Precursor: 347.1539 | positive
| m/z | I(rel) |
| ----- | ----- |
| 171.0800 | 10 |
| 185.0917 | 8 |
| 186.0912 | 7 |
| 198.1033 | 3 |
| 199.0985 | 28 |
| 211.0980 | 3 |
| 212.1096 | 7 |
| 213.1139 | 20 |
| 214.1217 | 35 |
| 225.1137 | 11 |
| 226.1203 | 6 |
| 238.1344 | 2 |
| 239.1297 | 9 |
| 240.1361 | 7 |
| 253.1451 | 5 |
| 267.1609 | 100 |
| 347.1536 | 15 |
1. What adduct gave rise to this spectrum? [M+H]+
2. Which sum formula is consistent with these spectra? C17H22N4O2S
3. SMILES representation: N(c1ccccc1)c1cc(N2CCCC(S(C)(=O)=O)CC2)ncn1
4. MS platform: Bruker timsTOF Pro 2
5. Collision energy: 40 eV
6. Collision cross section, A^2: 181.0
